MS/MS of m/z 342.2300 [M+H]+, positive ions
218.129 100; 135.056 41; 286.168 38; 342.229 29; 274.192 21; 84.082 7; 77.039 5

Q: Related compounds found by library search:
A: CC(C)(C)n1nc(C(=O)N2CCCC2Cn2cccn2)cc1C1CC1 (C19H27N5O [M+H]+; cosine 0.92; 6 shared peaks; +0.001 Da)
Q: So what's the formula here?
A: C19H27N5O
Q: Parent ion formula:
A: C19H28N5O+
Q: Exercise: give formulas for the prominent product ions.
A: 286.168 C15H20N5O+, 274.192 C16H24N3O+, 218.129 C12H16N3O+, 135.056 C7H7N2O+, 84.082 C5H10N+
Q: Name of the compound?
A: 1-tert-butyl-3-cyclopropyl-5-{2-[(1H-pyrazol-1-yl)methyl]pyrrolidine-1-carbonyl}-1H-pyrazole
Q: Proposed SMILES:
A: CC(C)(C)n1nc(C2CC2)cc1C(=O)N1CCCC1Cn1cccn1
Q: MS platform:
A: Bruker timsTOF Pro 2
Q: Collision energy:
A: stepped 20/40/60 eV
